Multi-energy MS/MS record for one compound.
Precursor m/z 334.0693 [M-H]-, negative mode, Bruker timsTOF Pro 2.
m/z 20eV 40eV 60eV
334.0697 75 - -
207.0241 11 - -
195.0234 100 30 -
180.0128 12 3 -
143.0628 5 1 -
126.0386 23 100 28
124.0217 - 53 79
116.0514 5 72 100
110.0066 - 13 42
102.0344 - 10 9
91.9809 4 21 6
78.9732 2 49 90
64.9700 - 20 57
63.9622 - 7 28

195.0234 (C8H7N2O2S-) dominates at low energy and 116.0514 (C8H6N-) at high energy.
Propose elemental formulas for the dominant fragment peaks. 207.0241 C9H7N2O2S-; 195.0234 C8H7N2O2S-; 180.0128 C8H6NO2S-; 126.0386 C6H8NS-; 124.0217 C6H6NS-; 116.0514 C8H6N-; 110.0066 C5H4NS-; 91.9809 CH2NO2S-. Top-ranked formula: C15H17N3O2S2. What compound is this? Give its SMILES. c1nc(CCNS(=O)(=O)Cc2cccc(C#N)c2)sc1CC. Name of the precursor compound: 1-(3-cyanophenyl)-N-[2-(5-ethyl-1,3-thiazol-2-yl)ethyl]methanesulfonamide.
